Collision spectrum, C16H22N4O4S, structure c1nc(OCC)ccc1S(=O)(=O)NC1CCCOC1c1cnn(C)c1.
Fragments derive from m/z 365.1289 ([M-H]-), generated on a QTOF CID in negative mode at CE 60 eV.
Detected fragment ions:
intense [30-100%]	173.002 [C5H5N2O3S-] 122.061 [C7H8NO-] 107.038 94.030 [C5H4NO-] 93.023
moderate [5-30%]	201.035 186.024 [C7H8NO3S-] 171.994 [C5H4N2O3S-] 157.992 [C5H4NO3S-] 156.984 140.988 120.045 [C7H6NO-] 109.017 108.033 [C5H4N2O-] 76.021 [C5H2N-]
faint [0-5%]	140.992
Collision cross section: 186.9
